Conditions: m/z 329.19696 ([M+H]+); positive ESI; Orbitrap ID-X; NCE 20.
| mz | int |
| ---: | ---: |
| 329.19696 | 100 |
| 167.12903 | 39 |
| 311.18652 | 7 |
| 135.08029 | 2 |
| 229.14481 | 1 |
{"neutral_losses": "H2O (water) to 311.18652", "formula": "C18H24N4O2", "name": "2-(4-ETHOXYPHENYL)-1-[4-(4-METHYL-4H-1,2,4-TRIAZOL-3-YL)PIPERIDIN-1-YL]ETHAN-1-ONE", "smiles": "CCOc1ccc(CC(=O)N2CCC(c3nncn3C)CC2)cc1"}
